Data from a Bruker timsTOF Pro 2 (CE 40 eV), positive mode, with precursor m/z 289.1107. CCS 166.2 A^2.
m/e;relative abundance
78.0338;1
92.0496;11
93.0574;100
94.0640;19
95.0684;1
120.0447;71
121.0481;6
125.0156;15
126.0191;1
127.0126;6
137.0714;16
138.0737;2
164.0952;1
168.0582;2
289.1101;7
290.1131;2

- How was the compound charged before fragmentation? [M+H]+
- What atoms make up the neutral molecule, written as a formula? C16H17ClN2O
- Best-matching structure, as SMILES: CC(Cc1ccccc1Cl)NC(=O)Cc1cccnc1
